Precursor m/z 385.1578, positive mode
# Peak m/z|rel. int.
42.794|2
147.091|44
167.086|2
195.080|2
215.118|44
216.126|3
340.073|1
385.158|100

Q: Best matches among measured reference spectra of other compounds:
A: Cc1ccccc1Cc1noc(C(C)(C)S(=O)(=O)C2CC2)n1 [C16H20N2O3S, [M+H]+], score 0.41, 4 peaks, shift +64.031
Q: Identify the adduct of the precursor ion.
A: [M+H]+
Q: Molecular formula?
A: C21H24N2O3S
Q: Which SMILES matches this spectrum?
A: Cc1ccc(S(=O)(=O)Nc2ccc3c(c2)CCCN3C(=O)C2CC2)cc1C
Q: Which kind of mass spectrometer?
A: Orbitrap ID-X
Q: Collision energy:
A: NCE 20%
